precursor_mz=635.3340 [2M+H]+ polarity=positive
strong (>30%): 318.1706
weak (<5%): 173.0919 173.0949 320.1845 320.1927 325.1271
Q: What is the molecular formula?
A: C18H23NO4
Q: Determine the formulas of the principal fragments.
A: 318.1706 C18H24NO4+
Q: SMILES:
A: c1cc2c(c(C(=O)N3CCOC(C)(C(=O)O)C3)c1)CCCCC2
Q: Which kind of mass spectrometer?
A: Bruker timsTOF Pro 2
Q: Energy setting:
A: 20 eV
Q: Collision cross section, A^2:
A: 245.9
